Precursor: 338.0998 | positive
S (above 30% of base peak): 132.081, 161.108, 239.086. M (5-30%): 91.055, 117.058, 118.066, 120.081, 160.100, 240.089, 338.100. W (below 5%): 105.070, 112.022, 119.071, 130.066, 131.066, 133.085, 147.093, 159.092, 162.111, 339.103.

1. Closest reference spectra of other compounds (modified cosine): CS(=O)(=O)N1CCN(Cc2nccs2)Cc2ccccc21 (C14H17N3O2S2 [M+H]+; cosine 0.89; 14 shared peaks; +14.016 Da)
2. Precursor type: [M+H]+
3. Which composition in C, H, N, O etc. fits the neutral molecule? C15H19N3O2S2
4. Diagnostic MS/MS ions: 91.055 = benzyl/tropylium
5. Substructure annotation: tertiary amine; aniline nitrogen; sulfonamide; benzene ring
6. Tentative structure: CS(=O)(=O)N1CCN(CCc2ccns2)Cc2ccccc21
7. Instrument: Bruker timsTOF Pro 2
8. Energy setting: stepped 20/40/60 eV
9. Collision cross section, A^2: 170.5
